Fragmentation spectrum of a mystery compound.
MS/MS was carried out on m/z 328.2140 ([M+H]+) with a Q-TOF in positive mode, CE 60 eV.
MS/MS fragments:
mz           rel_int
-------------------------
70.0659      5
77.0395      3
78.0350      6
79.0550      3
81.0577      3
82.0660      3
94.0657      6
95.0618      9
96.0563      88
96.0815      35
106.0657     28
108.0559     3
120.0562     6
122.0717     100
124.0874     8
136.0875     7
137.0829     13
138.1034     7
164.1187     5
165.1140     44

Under [M+H]+, neutral M equals 328.2140 - 1.0073 = 327.2067 Da.
17 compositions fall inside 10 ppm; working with C18H25N5O (+2.5 ppm; RDBE 9).
Which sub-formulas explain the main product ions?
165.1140 C8H13N4+, loss of C10H13NO
138.1034 C7H12N3+, loss of C11H14N2O
136.0875 C7H10N3+, loss of C11H16N2O
124.0874 C6H10N3+, loss of C12H16N2O
122.0717 C6H8N3+, loss of C12H18N2O
106.0657 C7H8N+, loss of C11H18N4O
96.0815 C6H10N+, loss of C12H16N4O
96.0563 C4H6N3+, loss of C14H20N2O
95.0618 C5H7N2+, loss of C13H19N3O
Our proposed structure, CC(C)n1cnnc1C1CCCN(CC(=O)Nc2ccccc2)C1, matches the formula C18H25N5O.
